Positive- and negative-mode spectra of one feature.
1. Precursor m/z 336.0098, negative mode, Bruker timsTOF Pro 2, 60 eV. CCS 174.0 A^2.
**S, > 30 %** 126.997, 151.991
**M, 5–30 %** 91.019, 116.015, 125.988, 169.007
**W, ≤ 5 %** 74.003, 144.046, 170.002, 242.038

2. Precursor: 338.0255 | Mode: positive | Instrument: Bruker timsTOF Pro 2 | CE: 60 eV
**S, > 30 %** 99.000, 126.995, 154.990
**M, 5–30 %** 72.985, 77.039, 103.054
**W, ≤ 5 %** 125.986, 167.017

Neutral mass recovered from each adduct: 337.0171 from 336.0098 as [M-H]-; 337.0182 from 338.0255 as [M+H]+.
1. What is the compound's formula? C15H12ClNO4S
2. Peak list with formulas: from the [M-H]- precursor, 169.007 C8H6ClO2-, 151.991 C7H3ClNO-, 126.997 C6H4ClO-, 116.015 C7H2NO-, 91.019 C6H3O-
3. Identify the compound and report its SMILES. O=C(NC1CS(=O)(=O)c2ccccc21)c1cc(Cl)ccc1O
